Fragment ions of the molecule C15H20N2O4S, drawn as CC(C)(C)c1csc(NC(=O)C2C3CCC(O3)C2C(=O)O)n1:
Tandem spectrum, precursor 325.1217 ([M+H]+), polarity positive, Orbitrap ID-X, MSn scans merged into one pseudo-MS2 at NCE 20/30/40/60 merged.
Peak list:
95.0490 (15, C6H7O+), 123.0439 (19, C7H7O2+), 141.0480 (26, C6H9N2S+), 142.0558 (25, C6H10N2S+), 157.0792 (71, C7H13N2S+), 183.0586 (45, C8H11N2OS+), 307.1110 (100, C15H19N2O3S+), 325.1214 (83, C15H21N2O4S+)
